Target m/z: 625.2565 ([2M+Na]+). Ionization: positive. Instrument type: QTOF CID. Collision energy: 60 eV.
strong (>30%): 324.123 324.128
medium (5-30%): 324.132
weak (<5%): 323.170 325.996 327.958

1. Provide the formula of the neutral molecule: C15H16FN5O
2. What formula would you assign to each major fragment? 324.123 C15H16FN5NaO+
3. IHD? 10
